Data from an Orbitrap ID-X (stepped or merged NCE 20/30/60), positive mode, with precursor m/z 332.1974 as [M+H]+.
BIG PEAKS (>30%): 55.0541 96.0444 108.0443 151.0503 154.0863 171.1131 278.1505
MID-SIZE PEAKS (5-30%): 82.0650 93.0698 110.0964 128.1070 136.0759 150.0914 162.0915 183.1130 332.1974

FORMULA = C18H25N3O3
GROUPS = urea, pyridine, piperidine
SMILES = C12(CCO1)CCN(C(=O)NCc1ccc(OCC3CC3)nc1)CC2
